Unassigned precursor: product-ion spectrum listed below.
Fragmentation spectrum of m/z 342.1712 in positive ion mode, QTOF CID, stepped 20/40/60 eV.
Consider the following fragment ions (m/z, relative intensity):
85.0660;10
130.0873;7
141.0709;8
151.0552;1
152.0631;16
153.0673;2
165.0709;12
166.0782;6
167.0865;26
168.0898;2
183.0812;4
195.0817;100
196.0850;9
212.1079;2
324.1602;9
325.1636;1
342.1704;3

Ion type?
[M+H]+
Based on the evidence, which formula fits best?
C20H23NO4
Canonical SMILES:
O=C(O)C(CNC(=O)C1CCCCO1)Cc1ccc2ccccc2c1
